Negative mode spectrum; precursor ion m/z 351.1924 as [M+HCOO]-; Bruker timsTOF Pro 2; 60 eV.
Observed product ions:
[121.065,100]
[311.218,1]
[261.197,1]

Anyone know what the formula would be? C17H26N2O3
Candidate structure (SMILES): C1(NC(=O)NCCOc2c(C)cccc2C)CCOC(C)C1
Title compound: 1-[2-(2,6-dimethylphenoxy)ethyl]-3-(2-methyloxan-4-yl)urea
